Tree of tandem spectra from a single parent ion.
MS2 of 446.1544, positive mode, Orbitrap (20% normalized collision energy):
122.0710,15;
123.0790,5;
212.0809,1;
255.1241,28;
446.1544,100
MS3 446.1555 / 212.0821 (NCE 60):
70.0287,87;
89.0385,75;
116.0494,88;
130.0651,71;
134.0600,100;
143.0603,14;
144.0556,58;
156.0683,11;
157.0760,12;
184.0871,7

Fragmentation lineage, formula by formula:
C20H19F3N7O2+, minus C8H9F3N4O gives C12H10N3O+
Precursor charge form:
[M+H]+
Suggest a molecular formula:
C20H18F3N7O2
Molecular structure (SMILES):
CNCc1cc(Oc2ccc3c(ccn3C(=O)Nc3cc(C(F)(F)F)n(C)n3)c2)ncn1
What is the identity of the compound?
Acrizanib
